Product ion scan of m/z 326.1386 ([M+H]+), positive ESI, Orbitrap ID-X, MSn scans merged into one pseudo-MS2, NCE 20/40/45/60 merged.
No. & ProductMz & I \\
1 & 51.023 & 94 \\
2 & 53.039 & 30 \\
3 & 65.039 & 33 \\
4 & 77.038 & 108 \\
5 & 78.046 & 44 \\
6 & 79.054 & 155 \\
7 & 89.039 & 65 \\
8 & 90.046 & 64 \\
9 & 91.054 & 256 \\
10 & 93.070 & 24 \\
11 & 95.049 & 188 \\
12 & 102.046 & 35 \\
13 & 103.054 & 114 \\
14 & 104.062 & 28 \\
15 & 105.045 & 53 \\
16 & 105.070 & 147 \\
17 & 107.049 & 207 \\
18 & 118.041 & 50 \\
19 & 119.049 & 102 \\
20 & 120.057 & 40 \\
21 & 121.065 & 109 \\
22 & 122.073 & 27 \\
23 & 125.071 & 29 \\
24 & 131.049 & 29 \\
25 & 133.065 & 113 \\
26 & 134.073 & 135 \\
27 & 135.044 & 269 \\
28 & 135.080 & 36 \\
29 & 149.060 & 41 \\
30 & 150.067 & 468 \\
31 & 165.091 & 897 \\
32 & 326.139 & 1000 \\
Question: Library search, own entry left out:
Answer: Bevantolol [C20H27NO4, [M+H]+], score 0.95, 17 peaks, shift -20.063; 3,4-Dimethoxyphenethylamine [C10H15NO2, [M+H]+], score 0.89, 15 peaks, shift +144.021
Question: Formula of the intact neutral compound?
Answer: C19H19NO4
Question: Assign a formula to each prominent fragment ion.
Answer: 165.091 C10H13O2+; 150.067 C9H10O2+; 135.044 C8H7O2+; 107.049 C7H7O+; 91.054 C7H7+
Question: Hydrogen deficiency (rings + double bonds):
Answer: 11
Question: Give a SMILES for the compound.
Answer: COc1ccc(CCNc2cc(=O)oc3ccccc23)cc1OC
